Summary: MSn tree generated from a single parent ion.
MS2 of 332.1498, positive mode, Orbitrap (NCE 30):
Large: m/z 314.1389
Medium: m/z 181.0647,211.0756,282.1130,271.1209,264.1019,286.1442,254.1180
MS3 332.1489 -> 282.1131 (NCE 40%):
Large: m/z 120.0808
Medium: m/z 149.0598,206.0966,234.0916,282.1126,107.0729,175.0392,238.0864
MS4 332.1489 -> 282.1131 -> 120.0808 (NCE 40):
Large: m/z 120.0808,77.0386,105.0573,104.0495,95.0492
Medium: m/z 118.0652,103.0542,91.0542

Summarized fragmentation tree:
C18H22NO5+ -(CH6O2)-> C17H16NO3+ -(C9H6O3)-> C8H10N+
- What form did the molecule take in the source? [M+H]+
- Candidate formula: C18H21NO5
- Molecule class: Tazettine-type amaryllidaceae alkaloids
- What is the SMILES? COC1C=CC23c4cc5c(cc4COC2(O)CN(C)C3C1)OCO5
- Proper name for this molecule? Tazettine
